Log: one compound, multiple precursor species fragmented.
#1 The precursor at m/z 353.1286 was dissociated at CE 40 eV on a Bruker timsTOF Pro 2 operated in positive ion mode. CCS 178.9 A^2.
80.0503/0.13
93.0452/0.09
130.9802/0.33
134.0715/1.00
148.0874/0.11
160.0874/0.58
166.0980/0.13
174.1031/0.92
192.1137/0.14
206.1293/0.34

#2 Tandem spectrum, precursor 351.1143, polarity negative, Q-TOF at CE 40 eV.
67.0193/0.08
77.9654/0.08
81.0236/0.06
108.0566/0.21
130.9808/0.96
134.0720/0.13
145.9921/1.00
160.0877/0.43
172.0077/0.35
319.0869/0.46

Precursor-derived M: 352.1213 from 353.1286 as [M+H]+, 352.1216 from 351.1143 as [M-H]-.
FORMULA: C15H20N4O4S
FRAGMENTS: from the [M+H]+ precursor, 206.1293 C11H16N3O+; 174.1031 C10H12N3+; 160.0874 C9H10N3+; 134.0715 C7H8N3+; 130.9802 C4H3O3S+
SMILES: COC1CC(CNS(=O)(=O)c2ccco2)N(c2cc(C)ncn2)C1
NAME: N-{[(2S,4S)-4-methoxy-1-(6-methylpyrimidin-4-yl)pyrrolidin-2-yl]methyl}furan-2-sulfonamide
